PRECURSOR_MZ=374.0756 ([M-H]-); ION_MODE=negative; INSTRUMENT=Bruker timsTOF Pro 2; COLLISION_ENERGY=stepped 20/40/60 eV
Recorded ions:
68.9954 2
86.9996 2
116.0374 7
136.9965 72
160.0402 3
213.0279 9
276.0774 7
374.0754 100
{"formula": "C18H12F3N3O3", "smiles": "O=C(Nc1ccc2c(c1)CCO2)c1ccc(-c2noc(C(F)(F)F)n2)cc1"}
